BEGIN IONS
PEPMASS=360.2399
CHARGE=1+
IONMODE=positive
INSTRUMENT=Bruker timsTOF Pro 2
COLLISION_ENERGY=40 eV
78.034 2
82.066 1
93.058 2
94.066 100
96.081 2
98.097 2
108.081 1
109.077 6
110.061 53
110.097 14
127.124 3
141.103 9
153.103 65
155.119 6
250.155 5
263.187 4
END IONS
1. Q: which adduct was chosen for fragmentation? [M+H]+
2. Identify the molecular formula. C19H29N5O2
3. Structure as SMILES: Cc1nc(CN2CCC(CNC(=O)NCc3ccn(C)c3)CC2)oc1C
